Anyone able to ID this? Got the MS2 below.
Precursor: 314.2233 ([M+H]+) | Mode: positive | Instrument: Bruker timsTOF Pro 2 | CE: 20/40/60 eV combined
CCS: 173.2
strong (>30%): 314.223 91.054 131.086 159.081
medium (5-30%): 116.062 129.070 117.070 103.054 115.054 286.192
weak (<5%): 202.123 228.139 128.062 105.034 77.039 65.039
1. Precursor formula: C19H28N3O+
2. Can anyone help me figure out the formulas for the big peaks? 159.081 C11H11O+; 131.086 C10H11+; 129.070 C10H9+; 116.062 C9H8+; 91.054 C7H7+
3. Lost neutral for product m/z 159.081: C8H17N3
4. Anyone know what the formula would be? C19H27N3O
5. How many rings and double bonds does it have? 8
6. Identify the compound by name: 1-(1-benzylcyclopropanecarbonyl)-4-(pyrrolidin-3-yl)piperazine
7. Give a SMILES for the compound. O=C(N1CCN(C2CCNC2)CC1)C1(Cc2ccccc2)CC1
